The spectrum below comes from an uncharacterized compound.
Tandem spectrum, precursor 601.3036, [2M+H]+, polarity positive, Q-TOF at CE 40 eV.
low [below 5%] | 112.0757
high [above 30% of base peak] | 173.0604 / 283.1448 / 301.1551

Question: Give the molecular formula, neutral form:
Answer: C17H20N2O3
Question: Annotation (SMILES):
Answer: Cc1cc2occ(C(=O)NCC3CCCC(=O)N3)c2cc1C
